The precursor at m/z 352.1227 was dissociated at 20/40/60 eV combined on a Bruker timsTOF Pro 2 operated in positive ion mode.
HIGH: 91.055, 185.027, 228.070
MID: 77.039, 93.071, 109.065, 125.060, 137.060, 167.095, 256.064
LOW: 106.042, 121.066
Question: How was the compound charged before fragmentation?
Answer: [M+H]+
Question: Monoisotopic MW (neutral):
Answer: 351.1140
Question: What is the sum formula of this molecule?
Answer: C17H21NO5S
Question: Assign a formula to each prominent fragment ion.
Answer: 256.064 C11H14NO4S+, 228.070 C10H14NO3S+, 185.027 C8H9O3S+, 137.060 C8H9O2+, 125.060 C7H9O2+, 93.071 C7H9+, 91.055 C7H7+, 77.039 C6H5+
Question: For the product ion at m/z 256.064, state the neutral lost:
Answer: C6H8O
Question: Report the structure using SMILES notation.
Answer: COc1ccc(C)cc1S(=O)(=O)N1CCOCC1c1ccc(C)o1
